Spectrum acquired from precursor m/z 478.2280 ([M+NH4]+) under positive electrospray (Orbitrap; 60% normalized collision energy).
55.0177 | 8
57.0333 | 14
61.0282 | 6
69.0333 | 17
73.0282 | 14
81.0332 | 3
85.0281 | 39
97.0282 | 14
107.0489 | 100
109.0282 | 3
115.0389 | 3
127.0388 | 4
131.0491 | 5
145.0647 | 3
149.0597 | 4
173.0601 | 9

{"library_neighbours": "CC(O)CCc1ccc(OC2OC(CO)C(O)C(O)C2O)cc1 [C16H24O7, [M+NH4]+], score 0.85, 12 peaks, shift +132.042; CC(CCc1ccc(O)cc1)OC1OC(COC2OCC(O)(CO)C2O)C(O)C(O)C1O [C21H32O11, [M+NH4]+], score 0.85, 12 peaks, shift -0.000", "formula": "C21H32O11", "class": "Fatty Acyls / Fatty acyl glycosides", "np_class": "Shikimates and Phenylpropanoids; Phenylethanoids (C6-C2); Phenylethanoids", "smiles": "CC(CCc1ccc(O)cc1)OC1OC(COC2OC(CO)C(O)C2O)C(O)C(O)C1O", "name": "6''-Arabinosylrhododendrin", "main_genus": "Betula"}
